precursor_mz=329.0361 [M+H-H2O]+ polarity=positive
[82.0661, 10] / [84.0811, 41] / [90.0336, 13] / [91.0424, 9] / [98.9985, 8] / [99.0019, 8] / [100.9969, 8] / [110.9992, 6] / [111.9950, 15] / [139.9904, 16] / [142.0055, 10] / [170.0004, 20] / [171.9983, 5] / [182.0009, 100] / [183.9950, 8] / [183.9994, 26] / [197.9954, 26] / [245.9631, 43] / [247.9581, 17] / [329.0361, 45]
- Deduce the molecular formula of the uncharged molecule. C13H15ClN2O5S
- Structure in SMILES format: CC1(CO)CCN1S(=O)(=O)c1cc2c(cc1Cl)NC(=O)CO2
- Which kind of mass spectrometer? Bruker timsTOF Pro 2
- CE: stepped 20/40/60 eV
- Collision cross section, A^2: 168.0
